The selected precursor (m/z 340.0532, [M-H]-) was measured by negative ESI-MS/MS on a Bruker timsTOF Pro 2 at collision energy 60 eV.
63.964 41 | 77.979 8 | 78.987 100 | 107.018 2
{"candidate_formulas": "C21H12NO2P (-0.3 ppm), C11H10F2N7O2P (+0.9 ppm), C14H16ClN3O3S (+1.1 ppm), C12H13ClFN7S (-6.1 ppm); 103 CHNOPSFCl formulas within 10 ppm", "formula": "C14H16ClN3O3S", "smiles": "CCS(=O)(=O)CC(=O)Nc1cc(C)nn1-c1cccc(Cl)c1"}
